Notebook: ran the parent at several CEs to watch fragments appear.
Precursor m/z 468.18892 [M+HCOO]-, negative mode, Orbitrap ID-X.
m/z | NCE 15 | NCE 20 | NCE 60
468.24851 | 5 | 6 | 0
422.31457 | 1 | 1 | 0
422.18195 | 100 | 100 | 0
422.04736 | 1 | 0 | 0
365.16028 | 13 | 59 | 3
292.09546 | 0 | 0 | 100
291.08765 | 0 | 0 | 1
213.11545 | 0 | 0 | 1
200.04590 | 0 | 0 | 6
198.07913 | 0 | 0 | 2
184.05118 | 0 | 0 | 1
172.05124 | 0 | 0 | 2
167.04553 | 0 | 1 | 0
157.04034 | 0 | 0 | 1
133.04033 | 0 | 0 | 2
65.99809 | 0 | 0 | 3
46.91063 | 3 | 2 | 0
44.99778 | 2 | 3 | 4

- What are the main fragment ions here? 422.18195 C22H24N5O4-, 365.16028 C20H21N4O3-
- So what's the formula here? C22H25N5O4
- Predicted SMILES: CNC(=O)Nc1cc(Oc2cncc(C)c2)c(-c2ccc(OCC(C)(C)O)nc2)cn1
